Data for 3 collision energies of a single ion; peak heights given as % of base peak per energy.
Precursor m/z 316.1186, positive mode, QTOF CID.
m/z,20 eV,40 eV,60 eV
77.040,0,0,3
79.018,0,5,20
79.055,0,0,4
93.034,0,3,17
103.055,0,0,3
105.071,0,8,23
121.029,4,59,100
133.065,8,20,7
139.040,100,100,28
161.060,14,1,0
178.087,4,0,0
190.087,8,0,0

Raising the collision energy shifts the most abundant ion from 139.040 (C7H7O3+) to 121.029 (C7H5O2+).
1. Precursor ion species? [M+H]+
2. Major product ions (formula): 161.060 C10H9O2+, 139.040 C7H7O3+, 133.065 C9H9O+, 121.029 C7H5O2+, 105.071 C8H9+, 93.034 C6H5O+, 79.018 C5H3O+
3. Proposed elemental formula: C17H17NO5
4. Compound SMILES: Cc1oc(CNC(=O)C2COc3ccccc3C2)cc1C(=O)O
